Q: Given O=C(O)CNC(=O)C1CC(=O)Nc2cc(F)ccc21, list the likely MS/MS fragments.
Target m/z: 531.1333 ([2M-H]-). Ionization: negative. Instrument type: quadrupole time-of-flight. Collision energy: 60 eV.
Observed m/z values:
74.024	7	C2H4NO2-
134.041	6	C8H5FN-
146.041	23	C9H5FN-
162.036	35	C9H5FNO-
164.052	100	C9H7FNO-
203.063	12	C11H8FN2O-
221.073	9	C11H10FN2O2-
CCS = 206.8
